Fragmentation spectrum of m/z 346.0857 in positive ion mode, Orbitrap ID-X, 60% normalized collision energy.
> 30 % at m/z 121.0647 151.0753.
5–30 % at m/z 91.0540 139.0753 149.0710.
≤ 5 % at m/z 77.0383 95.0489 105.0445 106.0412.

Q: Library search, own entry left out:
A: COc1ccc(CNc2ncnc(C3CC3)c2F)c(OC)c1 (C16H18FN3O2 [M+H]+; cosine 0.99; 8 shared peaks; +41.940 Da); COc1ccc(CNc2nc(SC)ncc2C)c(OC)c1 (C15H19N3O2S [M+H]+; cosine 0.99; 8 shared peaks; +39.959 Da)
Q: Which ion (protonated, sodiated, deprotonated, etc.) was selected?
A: [M+H]+
Q: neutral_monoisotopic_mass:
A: 345.0783
Q: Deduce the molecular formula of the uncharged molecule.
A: C16H15N3O4S
Q: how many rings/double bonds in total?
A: 11
Q: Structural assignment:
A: COc1ccc(CNc2ncnc3c(C(=O)O)csc23)c(OC)c1
